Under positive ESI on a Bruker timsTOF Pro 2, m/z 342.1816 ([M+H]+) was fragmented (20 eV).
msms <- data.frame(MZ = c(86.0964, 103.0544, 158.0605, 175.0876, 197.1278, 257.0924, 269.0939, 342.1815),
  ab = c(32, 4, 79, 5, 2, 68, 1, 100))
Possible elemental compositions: C19H23N3O3 (+1.1 ppm), C9H24FN9O2S (-4.2 ppm), C17H20FN7 (-6.2 ppm), C13H28ClN3O5 (+7.5 ppm); 42 CHNOPSFCl formulas within 10 ppm. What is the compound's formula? C19H23N3O3. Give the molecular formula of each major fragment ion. 257.0924 C14H13N2O3+, 175.0876 C10H11N2O+, 158.0605 C10H8NO+, 86.0964 C5H12N+. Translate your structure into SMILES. CC(C)CN1CC(C(=O)NCc2ncc(-c3ccccc3)o2)CC1=O. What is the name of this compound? 1-(2-methylpropyl)-5-oxo-N-[(5-phenyl-1,3-oxazol-2-yl)methyl]pyrrolidine-3-carboxamide.
